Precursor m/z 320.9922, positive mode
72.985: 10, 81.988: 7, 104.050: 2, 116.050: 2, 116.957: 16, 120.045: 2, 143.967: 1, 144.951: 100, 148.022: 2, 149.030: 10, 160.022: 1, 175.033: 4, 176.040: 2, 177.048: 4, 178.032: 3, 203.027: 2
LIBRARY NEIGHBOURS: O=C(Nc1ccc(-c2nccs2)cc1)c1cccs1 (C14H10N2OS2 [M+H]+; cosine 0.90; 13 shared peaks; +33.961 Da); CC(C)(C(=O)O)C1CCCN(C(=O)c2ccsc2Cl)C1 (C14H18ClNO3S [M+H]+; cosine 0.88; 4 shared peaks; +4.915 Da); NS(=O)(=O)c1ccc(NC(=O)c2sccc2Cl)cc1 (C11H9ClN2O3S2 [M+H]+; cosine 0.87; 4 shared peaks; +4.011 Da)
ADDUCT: [M+H]+
FORMULA: C14H9ClN2OS2
SMILES: O=C(Nc1ccc(-c2nccs2)cc1)c1sccc1Cl
NAME: 3-chloro-N-[4-(1,3-thiazol-2-yl)phenyl]thiophene-2-carboxamide
INSTRUMENT: Bruker timsTOF Pro 2
COLLISION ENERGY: 60 eV
CCS: 172.6
